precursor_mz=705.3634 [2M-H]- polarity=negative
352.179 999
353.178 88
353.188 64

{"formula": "C19H23N5O2", "fragments": "352.179 C19H22N5O2-", "instrument": "Bruker timsTOF Pro 2", "collision_energy": "20 eV", "ccs": "263.9"}
